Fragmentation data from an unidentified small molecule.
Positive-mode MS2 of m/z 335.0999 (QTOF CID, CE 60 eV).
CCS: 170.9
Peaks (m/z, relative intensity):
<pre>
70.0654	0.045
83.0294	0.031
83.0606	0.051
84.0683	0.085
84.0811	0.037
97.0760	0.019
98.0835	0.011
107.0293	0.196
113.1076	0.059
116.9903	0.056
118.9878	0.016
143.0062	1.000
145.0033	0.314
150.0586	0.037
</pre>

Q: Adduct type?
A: [M+H]+
Q: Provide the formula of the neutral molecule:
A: C14H20ClFN2O2S
Q: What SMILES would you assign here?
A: CS(=O)(=O)CCN1CCN(Cc2ccc(Cl)c(F)c2)CC1
Q: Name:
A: 1-[(4-chloro-3-fluorophenyl)methyl]-4-(2-methanesulfonylethyl)piperazine
